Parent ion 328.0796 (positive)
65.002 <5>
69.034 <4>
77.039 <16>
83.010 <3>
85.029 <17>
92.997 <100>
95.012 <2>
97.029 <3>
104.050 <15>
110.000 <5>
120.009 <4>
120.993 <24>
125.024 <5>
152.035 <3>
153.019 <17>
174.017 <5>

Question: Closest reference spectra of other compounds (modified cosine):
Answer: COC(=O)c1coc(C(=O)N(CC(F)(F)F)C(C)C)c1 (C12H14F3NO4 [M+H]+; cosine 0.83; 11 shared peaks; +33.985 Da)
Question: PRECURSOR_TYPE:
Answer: [M+H]+
Question: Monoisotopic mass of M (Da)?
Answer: 327.0718
Question: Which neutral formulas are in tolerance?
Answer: C15H12F3NO4 (+1.5 ppm), C21H13NOS (+1.6 ppm), C12H17Cl2F2N3O (+2.0 ppm), C13H17F4NS2 (-4.7 ppm), C15H15F2NO3S (-5.3 ppm); 74 CHNOPSFCl formulas within 10 ppm
Question: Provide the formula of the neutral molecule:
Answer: C15H12F3NO4
Question: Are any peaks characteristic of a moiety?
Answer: 77.039 = phenyl
Question: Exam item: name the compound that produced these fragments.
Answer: methyl 5-[phenyl(2,2,2-trifluoroethyl)carbamoyl]furan-3-carboxylate
Question: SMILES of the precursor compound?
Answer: COC(=O)c1coc(C(=O)N(CC(F)(F)F)c2ccccc2)c1
Question: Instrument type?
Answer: Bruker timsTOF Pro 2
Question: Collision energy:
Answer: 60 eV
Question: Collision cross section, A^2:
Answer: 164.6
